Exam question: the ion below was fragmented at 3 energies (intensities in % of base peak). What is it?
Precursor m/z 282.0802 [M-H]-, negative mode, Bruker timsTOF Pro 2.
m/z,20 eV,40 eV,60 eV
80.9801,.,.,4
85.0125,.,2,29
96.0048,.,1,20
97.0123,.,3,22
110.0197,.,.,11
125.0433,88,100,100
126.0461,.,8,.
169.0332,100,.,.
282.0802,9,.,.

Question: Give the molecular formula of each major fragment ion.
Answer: 125.0433 C7H9S-; 110.0197 C6H6S-; 97.0123 C5H5S-; 96.0048 C5H4S-
Question: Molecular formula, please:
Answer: C13H17NO4S
Question: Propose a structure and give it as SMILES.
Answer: CCc1cc(C(=O)N2CCOCC2C(=O)O)sc1C
